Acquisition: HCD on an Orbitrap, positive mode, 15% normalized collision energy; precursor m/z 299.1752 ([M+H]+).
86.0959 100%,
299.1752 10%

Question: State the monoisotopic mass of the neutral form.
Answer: 298.1681
Question: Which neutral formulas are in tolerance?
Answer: C18H22N2O2 (-0.7 ppm), C9H24FN6O2P (-1.1 ppm), C10H24ClFN6O (-1.6 ppm), C13H23ClN6 (+2.2 ppm), C13H22F4N2O (+3.7 ppm); 13 CHNOPSFCl formulas within 5 ppm
Question: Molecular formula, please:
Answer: C18H22N2O2
Question: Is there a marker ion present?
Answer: 86.0959 = leucine/isoleucine immonium
Question: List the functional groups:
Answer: amide; primary amine; benzene ring
Question: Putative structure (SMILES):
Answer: CC(C)CC(N)C(=O)Nc1ccc(Oc2ccccc2)cc1
